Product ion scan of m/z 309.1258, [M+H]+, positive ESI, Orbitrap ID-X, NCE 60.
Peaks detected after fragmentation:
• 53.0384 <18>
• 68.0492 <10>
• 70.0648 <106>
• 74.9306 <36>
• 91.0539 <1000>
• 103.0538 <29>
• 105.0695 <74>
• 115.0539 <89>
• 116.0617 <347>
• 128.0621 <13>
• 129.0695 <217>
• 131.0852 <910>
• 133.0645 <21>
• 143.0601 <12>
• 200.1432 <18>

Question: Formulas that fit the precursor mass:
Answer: C10H20F4N2O2S (+1.2 ppm), C15H20N2O3S (-3.1 ppm), C13H14F2N6O (-3.9 ppm), C12H22Cl2N4O (+4.7 ppm); 21 CHNOPSFCl formulas within 5 ppm
Question: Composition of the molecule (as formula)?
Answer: C15H20N2O3S
Question: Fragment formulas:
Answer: 131.0852 C10H11+, 129.0695 C10H9+, 116.0617 C9H8+, 91.0539 C7H7+, 70.0648 C4H8N+
Question: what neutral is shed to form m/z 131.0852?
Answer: C5H10N2O3S
Question: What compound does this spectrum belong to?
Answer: 1-[1-(3-methylphenyl)cyclopropanecarbonyl]pyrrolidine-3-sulfonamide
Question: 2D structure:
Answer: S(N)(=O)(=O)C1CCN(C(=O)C2(c3cccc(C)c3)CC2)C1
